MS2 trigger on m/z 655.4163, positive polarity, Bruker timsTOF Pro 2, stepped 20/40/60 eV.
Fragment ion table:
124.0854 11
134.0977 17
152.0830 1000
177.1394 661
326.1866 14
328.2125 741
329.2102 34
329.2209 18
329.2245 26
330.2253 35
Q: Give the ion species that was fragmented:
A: [2M+H]+
Q: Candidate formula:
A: C18H25N5O
Q: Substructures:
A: aniline nitrogen; urea; benzene ring; piperazine; pyrazole
Q: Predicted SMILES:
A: C1CN(C(=O)Nc2c(C)nn(C)c2C)CCN1c1ccccc1C
Q: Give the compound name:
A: 4-(2-methylphenyl)-N-(1,3,5-trimethyl-1H-pyrazol-4-yl)piperazine-1-carboxamide
